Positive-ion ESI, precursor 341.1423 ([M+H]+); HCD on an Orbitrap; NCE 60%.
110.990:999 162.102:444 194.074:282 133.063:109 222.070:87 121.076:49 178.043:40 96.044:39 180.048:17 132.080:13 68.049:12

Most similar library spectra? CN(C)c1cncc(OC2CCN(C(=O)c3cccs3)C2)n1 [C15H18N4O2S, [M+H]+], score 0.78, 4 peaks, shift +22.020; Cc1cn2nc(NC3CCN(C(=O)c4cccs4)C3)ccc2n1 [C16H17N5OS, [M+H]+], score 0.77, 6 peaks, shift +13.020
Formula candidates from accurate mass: C16H22FN2O3P (-0.5 ppm), C18H20N4OS (-2.2 ppm), C10H19ClF2N8O (+3.5 ppm); 31 CHNOPSFCl formulas within 5 ppm
Candidate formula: C18H20N4OS
Can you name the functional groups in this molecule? amide, pyridine, pyrrolidine, thiophene, imidazole
SMILES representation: CCCc1nc2cccnc2n1C1CCN(C(=O)c2ccsc2)C1
What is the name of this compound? 3-{2-PROPYL-3H-IMIDAZO[4,5-B]PYRIDIN-3-YL}-1-(THIOPHENE-3-CARBONYL)PYRROLIDINE
